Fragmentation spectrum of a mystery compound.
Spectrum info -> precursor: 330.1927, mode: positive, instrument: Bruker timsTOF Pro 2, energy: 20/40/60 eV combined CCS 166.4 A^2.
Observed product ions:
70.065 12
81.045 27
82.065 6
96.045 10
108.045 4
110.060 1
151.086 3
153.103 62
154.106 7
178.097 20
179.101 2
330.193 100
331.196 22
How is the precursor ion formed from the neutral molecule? [M+H]+
Which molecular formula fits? C17H23N5O2
Compound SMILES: C1(Oc2ccnc(CN(C)C)c2)CCN(C(=O)Cn2cccn2)C1
